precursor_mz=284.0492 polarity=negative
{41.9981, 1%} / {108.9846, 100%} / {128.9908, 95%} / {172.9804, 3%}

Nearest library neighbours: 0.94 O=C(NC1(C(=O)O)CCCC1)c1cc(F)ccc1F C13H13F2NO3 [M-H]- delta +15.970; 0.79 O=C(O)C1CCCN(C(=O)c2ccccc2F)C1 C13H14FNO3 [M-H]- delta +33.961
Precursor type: [M-H]-
Calculate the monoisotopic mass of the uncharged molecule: 285.0568
Formula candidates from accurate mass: C12H13FNO4P (-0.5 ppm), C13H13ClFNO3 (-1.1 ppm), C8H14Cl2FN5O (+1.9 ppm), C7H14ClFN5O2P (+2.5 ppm), C14H11N3O2S (-2.5 ppm); 19 CHNOPSFCl formulas within 5 ppm
Which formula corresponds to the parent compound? C13H13ClFNO3
Major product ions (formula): 128.9908 C6H3ClF-, 108.9846 C6H2Cl-
Canonical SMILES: CC1(C(=O)O)CCN(C(=O)c2ccc(Cl)cc2F)C1
MS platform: Orbitrap ID-X
Which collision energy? NCE 60%
